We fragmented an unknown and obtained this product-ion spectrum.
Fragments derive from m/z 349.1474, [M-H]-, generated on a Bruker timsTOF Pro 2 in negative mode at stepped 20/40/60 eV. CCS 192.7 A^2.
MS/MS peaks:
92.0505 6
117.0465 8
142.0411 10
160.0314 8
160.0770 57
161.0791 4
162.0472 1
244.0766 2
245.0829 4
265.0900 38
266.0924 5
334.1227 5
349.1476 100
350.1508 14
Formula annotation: C20H19FN4O
SMILES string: CC(Nc1ncnc2c(F)cccc12)c1ccc(NC(=O)C2CC2)cc1
